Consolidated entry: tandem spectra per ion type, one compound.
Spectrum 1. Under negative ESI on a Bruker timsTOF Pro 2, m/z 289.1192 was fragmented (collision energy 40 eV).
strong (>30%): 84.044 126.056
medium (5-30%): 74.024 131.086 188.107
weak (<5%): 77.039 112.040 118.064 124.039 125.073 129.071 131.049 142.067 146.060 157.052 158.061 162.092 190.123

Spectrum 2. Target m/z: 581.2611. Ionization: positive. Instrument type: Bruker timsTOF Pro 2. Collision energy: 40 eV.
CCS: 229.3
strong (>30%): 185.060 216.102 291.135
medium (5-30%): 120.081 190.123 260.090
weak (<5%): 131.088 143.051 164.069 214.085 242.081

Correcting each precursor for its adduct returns 290.1265 from 289.1192 as [M-H]-, 290.1269 from 581.2611 as [2M+H]+.
What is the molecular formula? C15H18N2O4
Product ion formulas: from the [M-H]- precursor, 188.107 C12H14NO-; 131.086 C10H11-; 126.056 C6H8NO2-; 84.044 C4H6NO-; 74.024 C2H4NO2-
Annotated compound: 2-[(1-methyl-6-oxo-2-phenylpiperidin-3-yl)formamido]acetic acid
Output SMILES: CN1C(=O)CCC(C(=O)NCC(=O)O)C1c1ccccc1
